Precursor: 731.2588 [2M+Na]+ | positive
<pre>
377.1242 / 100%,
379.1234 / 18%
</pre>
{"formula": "C17H23ClN2O4", "instrument": "Bruker timsTOF Pro 2", "collision_energy": "40 eV", "ccs": "261.9"}
